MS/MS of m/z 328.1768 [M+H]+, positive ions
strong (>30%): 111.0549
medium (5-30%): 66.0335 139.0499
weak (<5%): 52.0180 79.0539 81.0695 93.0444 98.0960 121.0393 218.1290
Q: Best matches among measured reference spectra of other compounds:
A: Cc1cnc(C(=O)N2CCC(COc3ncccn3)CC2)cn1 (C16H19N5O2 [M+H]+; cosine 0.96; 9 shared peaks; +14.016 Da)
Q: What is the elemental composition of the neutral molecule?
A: C17H21N5O2
Q: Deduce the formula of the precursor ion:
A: C17H22N5O2+
Q: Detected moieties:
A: amide; piperidine
Q: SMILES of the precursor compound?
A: Cc1cnc(C(=O)N2CCC(COc3ccc(C)nn3)CC2)cn1
Q: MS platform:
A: Orbitrap ID-X
Q: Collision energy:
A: NCE 60%
